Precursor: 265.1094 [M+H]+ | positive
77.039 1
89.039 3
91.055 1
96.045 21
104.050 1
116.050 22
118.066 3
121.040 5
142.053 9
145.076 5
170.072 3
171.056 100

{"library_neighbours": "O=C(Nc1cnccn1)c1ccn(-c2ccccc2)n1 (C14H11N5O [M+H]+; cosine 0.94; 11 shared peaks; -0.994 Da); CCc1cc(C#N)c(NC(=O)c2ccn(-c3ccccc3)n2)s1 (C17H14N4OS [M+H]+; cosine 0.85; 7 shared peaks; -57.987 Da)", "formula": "C15H12N4O", "fragments": "171.056 C10H7N2O+; 145.076 C9H9N2+; 142.053 C9H6N2+", "smiles": "O=C(Nc1ccncc1)c1ccn(-c2ccccc2)n1", "instrument": "Bruker timsTOF Pro 2", "collision_energy": "40 eV"}
